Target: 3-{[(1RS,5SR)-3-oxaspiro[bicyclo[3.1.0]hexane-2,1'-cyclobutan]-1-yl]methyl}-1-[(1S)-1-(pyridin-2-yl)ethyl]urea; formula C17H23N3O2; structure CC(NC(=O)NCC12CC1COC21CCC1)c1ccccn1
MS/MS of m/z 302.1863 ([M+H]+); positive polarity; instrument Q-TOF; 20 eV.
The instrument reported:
+++ (>30%):
149.0715 [C8H9N2O+] 123.0921 [C7H11N2+]
++ (5-30%):
106.0653 [C7H8N+] 302.1872 [C17H24N3O2+]
+ (<5%):
154.1237 [C9H16NO+]
Collision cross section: 174.9
